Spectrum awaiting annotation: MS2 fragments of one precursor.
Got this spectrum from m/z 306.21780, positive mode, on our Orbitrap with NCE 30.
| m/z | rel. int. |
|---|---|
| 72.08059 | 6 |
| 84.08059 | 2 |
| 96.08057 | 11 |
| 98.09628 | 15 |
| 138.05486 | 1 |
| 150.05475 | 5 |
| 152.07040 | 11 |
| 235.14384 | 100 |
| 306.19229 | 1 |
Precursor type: [M+H]+
Can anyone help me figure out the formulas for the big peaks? 235.14384 C13H19N2O2+, 152.07040 C8H10NO2+, 150.05475 C8H8NO2+, 98.09628 C6H12N+, 96.08057 C6H10N+, 72.08059 C4H10N+
Determine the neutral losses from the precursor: C4H9N (pyrrolidine) to 235.14384
Structurally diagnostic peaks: 84.08059 = tetrahydropyridinium (piperidine type)
What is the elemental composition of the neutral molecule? C17H27N3O2
Compute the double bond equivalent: 6
Compound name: 3-hydroxy-1-methyl-6-(piperidin-1-ylmethyl)-2-(pyrrolidin-1-ylmethyl)pyridin-4(1H)-one
2D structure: Cn1c(CN2CCCCC2)cc(=O)c(O)c1CN1CCCC1
